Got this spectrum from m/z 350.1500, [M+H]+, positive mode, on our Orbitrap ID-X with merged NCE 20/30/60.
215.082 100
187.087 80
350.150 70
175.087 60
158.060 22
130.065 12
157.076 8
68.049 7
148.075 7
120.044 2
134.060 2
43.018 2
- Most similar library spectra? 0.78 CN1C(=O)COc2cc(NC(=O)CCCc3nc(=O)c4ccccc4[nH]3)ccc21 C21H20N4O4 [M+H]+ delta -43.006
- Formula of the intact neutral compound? C20H19N3O3
- Which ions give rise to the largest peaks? 215.082 C12H11N2O2+; 187.087 C11H11N2O+; 175.087 C10H11N2O+; 158.060 C10H8NO+; 157.076 C10H9N2+; 148.075 C9H10NO+; 130.065 C9H8N+
- Calculate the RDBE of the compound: 13
- Moieties: amide; ketone; benzene ring; pyrimidine
- In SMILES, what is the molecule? CCc1nc(OCC(=O)Nc2cccc(C(C)=O)c2)c2ccccc2n1
